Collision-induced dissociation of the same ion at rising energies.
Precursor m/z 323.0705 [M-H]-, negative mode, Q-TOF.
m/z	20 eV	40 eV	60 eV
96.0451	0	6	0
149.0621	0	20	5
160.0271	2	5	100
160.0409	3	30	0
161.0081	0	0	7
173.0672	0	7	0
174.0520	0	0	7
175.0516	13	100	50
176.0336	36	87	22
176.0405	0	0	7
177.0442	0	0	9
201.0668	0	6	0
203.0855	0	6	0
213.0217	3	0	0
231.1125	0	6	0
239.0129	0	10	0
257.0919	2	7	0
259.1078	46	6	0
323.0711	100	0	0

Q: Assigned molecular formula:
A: C14H16N2O5S
Q: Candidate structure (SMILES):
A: CN1C(=O)c2ccc(S(=O)(=O)NC3CCCC3O)cc2C1=O
